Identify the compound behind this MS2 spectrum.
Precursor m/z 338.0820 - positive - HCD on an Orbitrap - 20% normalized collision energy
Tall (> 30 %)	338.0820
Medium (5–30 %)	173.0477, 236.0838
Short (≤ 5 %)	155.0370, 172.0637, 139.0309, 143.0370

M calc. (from [M+H]+): 338.0820 - 1.0073 = 337.0747 Da
Formula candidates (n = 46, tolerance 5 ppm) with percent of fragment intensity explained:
C9H10F3N7O4 +0.3 ppm, 100%
C16H17Cl2N3O -0.4 ppm, 100%
C12H9F2N7O3 +3.6 ppm, 100%
C16H17Cl2N3O and C9H10F3N7O4 tie on the fragments. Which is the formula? C16H17Cl2N3O (-0.4 ppm, RDBE 9).
Formulas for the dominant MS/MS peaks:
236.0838 C13H15ClNO+, loss of C3H3ClN2
155.0370 C7H8ClN2+, loss of C9H10ClNO
Structural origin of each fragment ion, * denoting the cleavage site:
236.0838 *CC1CN(C(=O)CCc2cccc(Cl)c2)C1
155.0370 *CC(C*)Cn1cc(Cl)cn1
Formula C16H17Cl2N3O - structure Clc1cccc(CCC(=O)N2CC(Cn3cc(Cl)cn3)C2)c1.
